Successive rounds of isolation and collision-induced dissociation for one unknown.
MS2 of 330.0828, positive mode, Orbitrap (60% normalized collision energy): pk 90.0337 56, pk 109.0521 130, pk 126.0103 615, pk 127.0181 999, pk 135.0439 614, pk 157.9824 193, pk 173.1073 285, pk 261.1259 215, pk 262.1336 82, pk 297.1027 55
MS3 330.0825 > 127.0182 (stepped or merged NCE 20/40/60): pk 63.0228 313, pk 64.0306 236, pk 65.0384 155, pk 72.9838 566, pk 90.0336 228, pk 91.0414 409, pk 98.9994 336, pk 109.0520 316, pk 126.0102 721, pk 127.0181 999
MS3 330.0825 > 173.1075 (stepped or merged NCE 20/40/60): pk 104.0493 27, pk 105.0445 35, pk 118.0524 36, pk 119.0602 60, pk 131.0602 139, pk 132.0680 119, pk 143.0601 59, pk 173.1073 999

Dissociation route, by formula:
C17H17ClN3S+ -(C11H11N2S)-> C6H6ClN+
C17H17ClN3S+ -(C6H4ClNS)-> C11H13N2+
Adduct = [M+H]+
Formula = C17H16ClN3S
Smiles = N#Cc1cc2c(nc1SCc1ccc(Cl)nc1)CCCCC2
